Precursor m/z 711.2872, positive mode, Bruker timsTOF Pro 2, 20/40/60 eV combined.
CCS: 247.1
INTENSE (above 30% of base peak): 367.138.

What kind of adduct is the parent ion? [2M+Na]+
What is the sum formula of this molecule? C17H20N4O4
Molecular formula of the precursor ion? C34H40N8NaO8+
Write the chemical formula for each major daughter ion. 367.138 C17H20N4NaO4+
